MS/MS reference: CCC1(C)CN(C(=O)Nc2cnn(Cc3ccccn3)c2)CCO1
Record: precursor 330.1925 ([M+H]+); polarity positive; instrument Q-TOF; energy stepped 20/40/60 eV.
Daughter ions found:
intense (30-100%) at m/z 92.0501,201.0780,330.1928.
moderate (5-30%) at m/z 130.1233.
faint (0-5%) at m/z 175.0984,262.1306.
